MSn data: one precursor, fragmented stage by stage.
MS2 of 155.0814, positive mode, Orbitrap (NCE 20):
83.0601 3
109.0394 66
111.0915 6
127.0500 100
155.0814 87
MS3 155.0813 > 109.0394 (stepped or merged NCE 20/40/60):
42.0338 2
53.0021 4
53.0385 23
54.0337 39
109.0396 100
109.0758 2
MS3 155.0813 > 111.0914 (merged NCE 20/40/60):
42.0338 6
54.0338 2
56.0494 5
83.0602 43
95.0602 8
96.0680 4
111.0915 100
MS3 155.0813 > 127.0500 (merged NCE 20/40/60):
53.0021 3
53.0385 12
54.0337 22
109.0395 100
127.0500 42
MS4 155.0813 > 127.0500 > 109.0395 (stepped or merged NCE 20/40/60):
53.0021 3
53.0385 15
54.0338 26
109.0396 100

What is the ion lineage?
C7H11N2O2+ -(C2H6O)-> C5H5N2O+
C7H11N2O2+ -(CO2)-> C6H11N2+
C7H11N2O2+ -(C2H4)-> C5H7N2O2+ -(H2O)-> C5H5N2O+
ADDUCT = [M+H]+
FORMULA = C7H10N2O2
NAME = 1-Ethyl-3-methyl-1H-pyrazole-5-carboxylic acid
SMILES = CCn1nc(C)cc1C(=O)O
